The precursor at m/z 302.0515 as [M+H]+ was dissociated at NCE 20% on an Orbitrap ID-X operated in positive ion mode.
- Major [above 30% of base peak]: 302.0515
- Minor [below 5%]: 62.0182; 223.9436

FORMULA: C15H12ClN3S
PRECURSOR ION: C15H13ClN3S+
SMILES: Clc1ccccc1-c1csc2ncnc(NC3CC3)c12
